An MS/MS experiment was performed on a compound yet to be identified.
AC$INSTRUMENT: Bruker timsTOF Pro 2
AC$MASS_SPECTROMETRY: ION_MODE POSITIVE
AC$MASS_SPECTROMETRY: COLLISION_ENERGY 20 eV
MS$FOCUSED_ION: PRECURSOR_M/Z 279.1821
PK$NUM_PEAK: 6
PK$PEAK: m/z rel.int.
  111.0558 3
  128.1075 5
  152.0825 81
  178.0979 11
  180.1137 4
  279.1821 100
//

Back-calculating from [M+H]+, 279.1821 - 1.0073 yields a neutral mass of 278.1748 Da.
Even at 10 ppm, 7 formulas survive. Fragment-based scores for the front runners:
C14H22N4O2 +2.0 ppm, 100%
C11H23FN4O3 -2.1 ppm, 87%
C12H27N2O3P -4.0 ppm, 97%
C13H27ClN2O2 -4.6 ppm, 97%
C9H23ClN8 +5.0 ppm, 97%
Both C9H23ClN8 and C14H22N4O2 rationalize the MS/MS pattern to the same extent, and the correct formula is C14H22N4O2 (+2.0 ppm, RDBE 6).
The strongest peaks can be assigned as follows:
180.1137 C9H14N3O+, loss of C5H9NO
178.0979 C9H12N3O+, loss of C5H11NO
152.0825 C7H10N3O+, loss of C7H13NO
128.1075 C7H14NO+, loss of C7H9N3O
Note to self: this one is COc1cc(N2CCN(C3CCCC3O)CC2)ncn1, C14H22N4O2.
